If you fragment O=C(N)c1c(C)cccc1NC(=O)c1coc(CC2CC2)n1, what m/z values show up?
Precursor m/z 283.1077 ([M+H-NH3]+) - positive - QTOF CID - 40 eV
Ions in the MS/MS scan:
{"mz": [255.1134, 237.1031, 214.0745, 213.0670, 201.0671, 190.0744, 186.0579, 183.0563, 172.0651, 172.0407, 161.0717, 160.0401, 158.0611, 156.0451, 150.0557, 146.0611, 145.0531, 134.0611, 128.0503], "I": [200, 138, 920, 1000, 518, 137, 222, 313, 125, 133, 106, 241, 249, 114, 97, 160, 180, 174, 143], "ann": ["C15H15N2O2+", "C15H13N2O+", "C12H10N2O2+", "C12H9N2O2+", "C11H9N2O2+", "", "C11H8NO2+", "C11H7N2O+", "C10H8N2O+", "", "C9H9N2O+", "C9H6NO2+", "", "", "C8H8NO2+", "C9H8NO+", "C9H7NO+", "C8H8NO+", ""]}
